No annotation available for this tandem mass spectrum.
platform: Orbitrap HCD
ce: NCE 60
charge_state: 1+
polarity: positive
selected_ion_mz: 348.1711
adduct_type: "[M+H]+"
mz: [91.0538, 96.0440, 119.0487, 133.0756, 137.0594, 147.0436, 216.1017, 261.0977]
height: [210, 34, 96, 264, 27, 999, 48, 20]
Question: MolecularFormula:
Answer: C21H21N3O2
Question: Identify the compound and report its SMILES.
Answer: CC(=O)c1ccc(C(=O)N2CCC(n3c(C)nc4ccccc43)C2)cc1
